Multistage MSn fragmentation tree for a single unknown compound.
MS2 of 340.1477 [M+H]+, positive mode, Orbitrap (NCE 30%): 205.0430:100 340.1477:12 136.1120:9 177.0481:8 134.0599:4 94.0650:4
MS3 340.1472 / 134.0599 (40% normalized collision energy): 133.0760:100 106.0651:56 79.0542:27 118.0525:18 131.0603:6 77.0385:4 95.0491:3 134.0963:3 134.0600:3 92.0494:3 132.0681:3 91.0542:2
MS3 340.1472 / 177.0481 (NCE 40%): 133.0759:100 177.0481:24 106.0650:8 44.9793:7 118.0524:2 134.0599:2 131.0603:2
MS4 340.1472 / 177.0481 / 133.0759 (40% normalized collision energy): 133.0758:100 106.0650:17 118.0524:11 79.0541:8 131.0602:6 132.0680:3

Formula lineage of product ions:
C19H22N3OS+, minus C11H14N2S gives C8H8NO+
C19H22N3OS+, minus C10H13NO gives C9H9N2S+, minus CS gives C8H9N2+
FORMULA: C19H21N3OS
SMILES: Cc1cccc2[nH]c(SCC(=O)N(c3ccccc3)C(C)C)nc12
